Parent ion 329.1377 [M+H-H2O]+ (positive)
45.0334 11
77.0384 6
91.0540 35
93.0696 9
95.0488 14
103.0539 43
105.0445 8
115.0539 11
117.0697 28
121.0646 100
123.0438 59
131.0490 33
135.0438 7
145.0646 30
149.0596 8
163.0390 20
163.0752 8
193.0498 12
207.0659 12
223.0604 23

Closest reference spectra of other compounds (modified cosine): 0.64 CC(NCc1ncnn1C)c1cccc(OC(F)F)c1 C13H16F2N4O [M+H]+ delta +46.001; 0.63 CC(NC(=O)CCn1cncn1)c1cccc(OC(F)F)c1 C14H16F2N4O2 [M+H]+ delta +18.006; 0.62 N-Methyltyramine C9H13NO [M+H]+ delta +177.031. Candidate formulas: C11H26N2O8S (0.0 ppm), C19H22O6 (-1.9 ppm), C15H18F4N4O (-2.0 ppm), C13H28Cl2N2O4 (-4.7 ppm); 36 CHNOPSFCl formulas within 5 ppm. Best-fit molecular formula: C19H22O6. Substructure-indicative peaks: 91.0540 = benzyl/tropylium. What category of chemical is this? Linear diarylheptanoids. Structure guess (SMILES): c1(CC(O)CCC(=O)CCc2ccc(O)c(O)c2)ccc(O)c(O)c1. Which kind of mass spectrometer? Orbitrap ID-X. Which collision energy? NCE 60%.
